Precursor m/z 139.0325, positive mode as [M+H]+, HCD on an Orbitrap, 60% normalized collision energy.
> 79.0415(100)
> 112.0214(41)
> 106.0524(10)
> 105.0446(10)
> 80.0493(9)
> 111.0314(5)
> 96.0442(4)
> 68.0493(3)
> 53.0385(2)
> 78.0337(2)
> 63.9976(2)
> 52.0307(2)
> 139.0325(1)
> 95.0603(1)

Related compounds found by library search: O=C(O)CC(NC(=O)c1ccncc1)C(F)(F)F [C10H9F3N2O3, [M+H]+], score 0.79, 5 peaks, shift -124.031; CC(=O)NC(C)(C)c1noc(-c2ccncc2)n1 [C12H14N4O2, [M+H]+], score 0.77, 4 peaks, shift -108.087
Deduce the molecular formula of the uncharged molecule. C6H6N2S
Name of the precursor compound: Thioisonicotinamide
Which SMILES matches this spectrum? NC(=S)c1ccncc1
